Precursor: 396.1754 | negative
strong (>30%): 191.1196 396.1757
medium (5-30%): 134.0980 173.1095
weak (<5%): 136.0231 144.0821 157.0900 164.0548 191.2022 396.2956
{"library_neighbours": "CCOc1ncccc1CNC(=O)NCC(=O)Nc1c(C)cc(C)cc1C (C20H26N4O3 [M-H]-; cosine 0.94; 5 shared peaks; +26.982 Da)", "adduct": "[M-H]-", "formula": "C22H27N3O2S", "fragments": "191.1196 C11H15N2O-, 173.1095 C11H13N2-, 144.0821 C10H10N-, 136.0231 C7H6NS-, 134.0980 C9H12N-", "smiles": "c1ccc2c(c1)N(CC(=O)NCC(=O)Nc1c(C)cc(C)cc1C)CCCS2", "instrument": "Bruker timsTOF Pro 2", "collision_energy": "stepped 20/40/60 eV", "ccs": "199.9"}
